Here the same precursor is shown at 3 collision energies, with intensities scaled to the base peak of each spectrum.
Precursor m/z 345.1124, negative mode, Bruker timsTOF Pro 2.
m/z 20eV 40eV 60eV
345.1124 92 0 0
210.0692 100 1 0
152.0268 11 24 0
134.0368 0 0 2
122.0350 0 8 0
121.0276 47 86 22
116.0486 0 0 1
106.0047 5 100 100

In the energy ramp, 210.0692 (C11H13ClNO-) starts as the base peak and 106.0047 (C4N3O-) ends as it.
1. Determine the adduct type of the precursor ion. [M-H]-
2. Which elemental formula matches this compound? C17H19ClN4O2
3. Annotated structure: Cc1nc(C#N)c(NCC(c2ccccc2Cl)N2CCOCC2)o1
4. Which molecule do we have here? 5-{[2-(2-chlorophenyl)-2-(morpholin-4-yl)ethyl]amino}-2-methyl-1,3-oxazole-4-carbonitrile
